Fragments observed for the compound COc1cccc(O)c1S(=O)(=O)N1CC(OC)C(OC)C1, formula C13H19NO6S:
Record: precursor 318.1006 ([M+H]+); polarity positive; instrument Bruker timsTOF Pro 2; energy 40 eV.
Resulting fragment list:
68.0505 / 834 = C4H6N+; 71.0502 / 275 = C4H7O+; 80.0265 / 85 = C5H4O+; 83.0372 / 335 = C4H5NO+; 93.0339 / 537 = C6H5O+; 95.0495 / 261 = C6H7O+; 98.0608 / 886 = C5H8NO+; 100.0761 / 999 = C5H10NO+; 101.0603 / 74 = C5H9O2+; 108.0215 / 242 = C6H4O2+; 110.9905 / 123 = C5H3OS+; 123.0449 / 219 = C7H7O2+; 132.1024 / 446 = C6H14NO2+; 139.0396 / 437; 156.9958 / 80 = C6H5O3S+; 187.0063 / 75 = C7H7O4S+
